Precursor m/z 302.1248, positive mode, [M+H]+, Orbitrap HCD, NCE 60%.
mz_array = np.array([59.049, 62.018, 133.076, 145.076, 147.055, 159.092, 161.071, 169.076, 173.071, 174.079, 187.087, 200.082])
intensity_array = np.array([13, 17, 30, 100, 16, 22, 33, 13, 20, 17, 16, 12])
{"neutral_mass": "301.1175", "formula": "C14H15N5O3", "rdbe": "10", "smiles": "COCCNC(=O)c1nnn2c1c(=O)[nH]c1cc(C)ccc12", "name": "N-(2-METHOXYETHYL)-7-METHYL-4-OXO-4H,5H-[1,2,3]TRIAZOLO[1,5-A]QUINOXALINE-3-CARBOXAMIDE"}
